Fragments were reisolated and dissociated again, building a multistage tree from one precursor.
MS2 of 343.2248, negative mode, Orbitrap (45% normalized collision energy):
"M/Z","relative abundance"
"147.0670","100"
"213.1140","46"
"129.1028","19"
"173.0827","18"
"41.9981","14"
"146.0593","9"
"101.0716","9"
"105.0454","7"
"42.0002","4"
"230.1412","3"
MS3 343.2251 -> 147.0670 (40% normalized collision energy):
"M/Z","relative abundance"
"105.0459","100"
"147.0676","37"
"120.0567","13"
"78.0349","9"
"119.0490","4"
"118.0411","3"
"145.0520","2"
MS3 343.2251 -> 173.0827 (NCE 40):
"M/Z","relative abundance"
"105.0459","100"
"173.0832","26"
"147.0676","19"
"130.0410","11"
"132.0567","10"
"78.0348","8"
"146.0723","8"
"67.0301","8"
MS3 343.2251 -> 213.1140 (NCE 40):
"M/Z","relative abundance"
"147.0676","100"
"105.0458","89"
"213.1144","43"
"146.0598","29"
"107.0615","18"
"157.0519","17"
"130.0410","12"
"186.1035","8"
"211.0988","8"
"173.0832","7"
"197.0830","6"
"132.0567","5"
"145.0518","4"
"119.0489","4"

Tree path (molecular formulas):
C18H27N6O- -(C11H20N2O)-> C7H7N4-
C18H27N6O- -(C9H18N2O)-> C9H9N4-
C18H27N6O- -(C6H14N2O)-> C12H13N4-
Adduct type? [M-H]-. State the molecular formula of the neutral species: C18H28N6O. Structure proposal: CCN(CC)CC(=O)NCC1CC(Nc2ncnc3cc(C)[nH]c23)C1.
